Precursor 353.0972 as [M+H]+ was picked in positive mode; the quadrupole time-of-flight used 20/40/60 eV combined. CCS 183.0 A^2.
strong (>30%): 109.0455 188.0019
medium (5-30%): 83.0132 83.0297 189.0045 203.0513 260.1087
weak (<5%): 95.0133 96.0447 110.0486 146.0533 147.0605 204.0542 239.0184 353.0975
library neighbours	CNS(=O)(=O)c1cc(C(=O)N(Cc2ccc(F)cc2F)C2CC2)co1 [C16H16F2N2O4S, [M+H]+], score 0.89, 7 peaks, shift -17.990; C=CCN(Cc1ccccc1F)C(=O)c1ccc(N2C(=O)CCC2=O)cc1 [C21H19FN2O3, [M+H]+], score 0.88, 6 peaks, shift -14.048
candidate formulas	C11H20F3O7P (+0.1 ppm), C16H17FN2O4S (+1.8 ppm), C14H19F2O6P (+3.4 ppm), C12H23ClF2O5S (-6.7 ppm), C11H15F3N6O2S (-8.5 ppm); 124 CHNOPSFCl formulas within 10 ppm
formula	C16H17FN2O4S
fragments	260.1087 C15H15FNO2+, 203.0513 C12H8FO2+, 188.0019 C6H6NO4S+, 109.0455 C7H6F+, 96.0447 C5H6NO+
rdbe	9
smiles	C(=O)(c1coc(S(=O)(=O)NC)c1)N(Cc1cccc(F)c1)C1CC1
